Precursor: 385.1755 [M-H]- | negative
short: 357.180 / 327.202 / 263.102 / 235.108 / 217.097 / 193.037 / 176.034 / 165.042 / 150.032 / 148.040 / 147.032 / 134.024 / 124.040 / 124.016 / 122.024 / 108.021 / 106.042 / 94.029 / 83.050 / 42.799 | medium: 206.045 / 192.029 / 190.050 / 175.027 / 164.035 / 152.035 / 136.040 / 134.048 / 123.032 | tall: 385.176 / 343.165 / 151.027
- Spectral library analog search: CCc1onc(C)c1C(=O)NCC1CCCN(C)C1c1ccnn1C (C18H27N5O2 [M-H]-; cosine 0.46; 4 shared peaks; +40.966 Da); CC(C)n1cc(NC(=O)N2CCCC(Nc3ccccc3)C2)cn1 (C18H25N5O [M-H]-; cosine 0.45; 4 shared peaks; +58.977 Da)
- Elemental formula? C21H26N2O5
- Deduced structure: c1c(O)cc2c(c1C(O)CNC(C)(C)Cc1ccc(OC)cc1)OCC(=O)N2
- Substance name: Olodaterol
- Instrument: Orbitrap ID-X
- Energy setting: stepped or merged NCE 20/45/60
